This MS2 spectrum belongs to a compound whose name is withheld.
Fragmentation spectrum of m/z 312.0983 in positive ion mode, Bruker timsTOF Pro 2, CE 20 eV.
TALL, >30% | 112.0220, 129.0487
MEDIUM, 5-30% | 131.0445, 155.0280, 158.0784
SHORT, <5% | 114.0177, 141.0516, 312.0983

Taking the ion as [M+H]+, the neutral mass is 312.0983 - 1.0073 = 311.0910 Da.
Of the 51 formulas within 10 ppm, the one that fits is C14H15F2N3OS (+2.0 ppm, RDBE 8).
Main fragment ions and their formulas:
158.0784 C8H10F2N+, loss of C6H6N2OS
155.0280 C6H7N2OS+, loss of C8H9F2N
112.0220 C5H6NS+, loss of C9H10F2N2O
For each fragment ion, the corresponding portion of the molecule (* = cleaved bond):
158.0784 *NCCc1c(F)cccc1F
155.0280 *C(=O)NCc1csc(C)n1
112.0220 *Cc1csc(C)n1
It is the C14H15F2N3OS compound drawn as Cc1nc(CNC(=O)NCCc2c(F)cccc2F)cs1.
